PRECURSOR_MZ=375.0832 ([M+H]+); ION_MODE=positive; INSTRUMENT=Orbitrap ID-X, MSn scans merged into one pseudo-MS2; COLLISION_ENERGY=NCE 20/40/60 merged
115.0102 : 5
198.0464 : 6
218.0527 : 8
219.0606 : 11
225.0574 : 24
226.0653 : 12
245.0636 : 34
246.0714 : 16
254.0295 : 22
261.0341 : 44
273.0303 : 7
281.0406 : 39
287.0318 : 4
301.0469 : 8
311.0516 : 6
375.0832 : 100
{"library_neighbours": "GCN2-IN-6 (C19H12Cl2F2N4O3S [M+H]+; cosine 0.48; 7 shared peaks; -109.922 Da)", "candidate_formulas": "C15H14ClF3N4O2 (+0.5 ppm), C10H11F5N6O4 (-0.7 ppm), C12H18Cl2F6N2 (+2.1 ppm), C13H18F4N2O2S2 (+3.6 ppm); 85 CHNOPSFCl formulas within 5 ppm", "formula": "C15H14ClF3N4O2", "rdbe": "9", "smiles": "Cc1[nH]c2c(N3CCOC(CO)C3)c(C#N)c(C(F)(F)F)nc2c1Cl"}
